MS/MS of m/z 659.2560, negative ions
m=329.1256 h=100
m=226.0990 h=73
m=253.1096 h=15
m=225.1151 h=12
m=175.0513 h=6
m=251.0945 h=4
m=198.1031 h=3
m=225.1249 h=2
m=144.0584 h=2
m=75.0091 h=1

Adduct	[2M-H]-
Neutral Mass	330.1328
Formula	C16H18N4O4
Groups	carboxylic acid; amide; methoxy; benzene ring; pyrrolidine
Smiles	n1cn(-c2ccc(C(=O)N3CCCC3(COC)C(=O)O)cc2)cn1
Instrument	Bruker timsTOF Pro 2
Collision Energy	stepped 20/40/60 eV
Ccs	244.6
